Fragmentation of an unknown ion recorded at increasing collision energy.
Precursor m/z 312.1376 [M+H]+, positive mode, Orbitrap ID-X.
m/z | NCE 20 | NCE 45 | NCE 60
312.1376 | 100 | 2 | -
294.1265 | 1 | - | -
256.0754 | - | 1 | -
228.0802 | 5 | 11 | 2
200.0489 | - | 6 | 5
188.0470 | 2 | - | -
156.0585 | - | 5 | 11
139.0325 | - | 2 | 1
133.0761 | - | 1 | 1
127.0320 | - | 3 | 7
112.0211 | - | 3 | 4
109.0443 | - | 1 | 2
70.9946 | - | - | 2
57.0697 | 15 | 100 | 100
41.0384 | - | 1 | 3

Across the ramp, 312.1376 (C14H22N3O3S+) is the base peak at the low end and 57.0697 (C4H9+) at the high end.
Question: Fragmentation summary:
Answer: 228.0802 C9H14N3O2S+; 156.0585 C6H10N3S+; 57.0697 C4H9+
Question: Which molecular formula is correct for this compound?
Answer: C14H21N3O3S
Question: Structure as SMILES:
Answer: N1(C(=O)OCC)CCc2nc(NC(=O)C(C)(C)C)sc2C1
